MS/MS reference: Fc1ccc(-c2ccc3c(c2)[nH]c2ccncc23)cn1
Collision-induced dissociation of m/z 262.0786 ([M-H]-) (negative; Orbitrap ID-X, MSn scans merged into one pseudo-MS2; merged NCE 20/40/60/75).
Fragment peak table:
167.0612 8% (C11H7N2-), 191.0611 13%, 215.0608 8%, 216.0561 5%, 235.0669 5%, 236.0621 7%, 240.0559 4%, 242.0716 7% (C16H8N3-), 260.0619 5%, 262.0775 100% (C16H9FN3-)
